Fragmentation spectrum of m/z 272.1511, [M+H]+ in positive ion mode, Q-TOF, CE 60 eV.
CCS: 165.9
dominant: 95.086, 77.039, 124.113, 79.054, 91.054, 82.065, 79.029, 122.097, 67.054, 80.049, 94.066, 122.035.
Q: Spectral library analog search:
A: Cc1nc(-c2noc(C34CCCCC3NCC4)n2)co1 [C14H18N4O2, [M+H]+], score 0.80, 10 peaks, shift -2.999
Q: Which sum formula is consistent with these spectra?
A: C14H17N5O
Q: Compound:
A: rac-(3aR,7aS)-3a-[3-(pyrimidin-4-yl)-1,2,4-oxadiazol-5-yl]-octahydro-1H-indole
Q: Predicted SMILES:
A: c1cc(-c2noc(C34CCCCC3NCC4)n2)ncn1
